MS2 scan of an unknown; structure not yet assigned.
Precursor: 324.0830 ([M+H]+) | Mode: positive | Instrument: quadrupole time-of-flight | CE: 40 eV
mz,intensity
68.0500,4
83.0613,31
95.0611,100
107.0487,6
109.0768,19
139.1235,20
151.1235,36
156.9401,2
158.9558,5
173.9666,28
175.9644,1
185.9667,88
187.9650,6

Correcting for [M+H]+, the parent compound comes out at 324.0830 - 1.0073 = 323.0757 Da.
Allowing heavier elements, C13H18BrN5 fits at +3.6 ppm (RDBE 7).
Assigned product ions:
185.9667 C5H5BrN3+, loss of C8H14N2
173.9666 C4H5BrN3+, loss of C9H14N2
158.9558 C4H4BrN2+, loss of C9H15N3
151.1235 C9H15N2+, loss of C4H4BrN3
139.1235 C8H15N2+, loss of C5H4BrN3
109.0768 C6H9N2+, loss of C7H10BrN3
107.0487 C5H5N3+, loss of C8H14BrN2
95.0611 C5H7N2+, loss of C8H12BrN3
83.0613 C4H7N2+, loss of C9H12BrN3
The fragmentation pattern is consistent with CCCCn1cc(CNc2ncc(Br)cn2)c(C)n1, formula C13H18BrN5.
